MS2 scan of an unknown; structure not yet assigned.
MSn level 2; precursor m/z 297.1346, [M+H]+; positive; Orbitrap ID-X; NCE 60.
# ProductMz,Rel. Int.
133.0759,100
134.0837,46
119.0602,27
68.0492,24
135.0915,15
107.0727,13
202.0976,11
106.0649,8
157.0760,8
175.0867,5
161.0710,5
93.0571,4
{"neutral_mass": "296.1273", "fragments": "134.0837 C8H10N2+; 133.0759 C8H9N2+; 119.0602 C7H7N2+", "formula": "C16H16N4O2", "smiles": "O=C(c1cc(=O)[nH]c(C2CC2)n1)N1CCCc2ncccc21"}
